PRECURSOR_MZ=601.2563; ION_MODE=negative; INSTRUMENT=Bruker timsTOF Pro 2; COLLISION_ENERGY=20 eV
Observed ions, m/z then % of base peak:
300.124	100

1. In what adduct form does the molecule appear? [2M-H]-
2. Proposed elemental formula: C17H19NO4
3. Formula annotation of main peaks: 300.124 C17H18NO4-
